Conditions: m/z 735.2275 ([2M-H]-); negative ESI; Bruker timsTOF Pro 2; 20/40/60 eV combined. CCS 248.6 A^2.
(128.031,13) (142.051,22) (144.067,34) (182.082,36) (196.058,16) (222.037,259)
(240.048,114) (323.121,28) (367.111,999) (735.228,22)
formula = C17H18F2N2O5
fragments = 222.037 C11H6F2NO2-; 182.082 C9H12NO3-; 144.067 C6H10NO3-
smiles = O=C(O)CC1CN(C(=O)C2CC(=O)N(c3cc(F)cc(F)c3)C2)CCO1
